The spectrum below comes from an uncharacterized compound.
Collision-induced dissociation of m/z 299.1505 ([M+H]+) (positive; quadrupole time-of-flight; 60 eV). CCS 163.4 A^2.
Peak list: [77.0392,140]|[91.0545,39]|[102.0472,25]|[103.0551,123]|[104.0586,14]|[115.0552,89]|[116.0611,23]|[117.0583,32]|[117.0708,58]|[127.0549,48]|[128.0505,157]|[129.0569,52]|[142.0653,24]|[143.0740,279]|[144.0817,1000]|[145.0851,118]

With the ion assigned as [M+H]+, the free molecule has mass 299.1505 - 1.0073 = 298.1432.
Accurate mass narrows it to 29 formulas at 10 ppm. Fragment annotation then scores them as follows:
C16H18N4O2 +0.8 ppm, 89%
C13H19FN4O3 -3.0 ppm, 81%
C9H15FN10O +6.0 ppm, 90%
C14H17F3N4 +9.0 ppm, 90%
C12H14N10 +9.8 ppm, 88%
Equal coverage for C16H18N4O2 and C14H17F3N4 in the MS/MS; the formula we report is C16H18N4O2 (+0.8 ppm, RDBE 10).
Here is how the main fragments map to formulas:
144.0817 C10H10N+, loss of C6H9N3O2
143.0740 C10H9N+, loss of C6H10N3O2
128.0505 C9H6N+, loss of C7H13N3O2
127.0549 C10H7+, loss of C6H12N4O2
117.0583 C8H7N+, loss of C8H12N3O2
115.0552 C9H7+, loss of C7H12N4O2
77.0392 C6H5+, loss of C10H14N4O2; phenyl
Interpreted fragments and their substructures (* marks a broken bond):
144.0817 *Cc1cn(C)c2ccccc12
143.0740 *Cc1cn(C)c2ccccc12
128.0505 *c1cn(C)c2ccccc12
117.0583 *c1cn(*)c2ccccc12
With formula C16H18N4O2, the structure that explains the spectrum is N(C(=O)CCc1cn(C)c2ccccc12)C(C)c1ncon1.
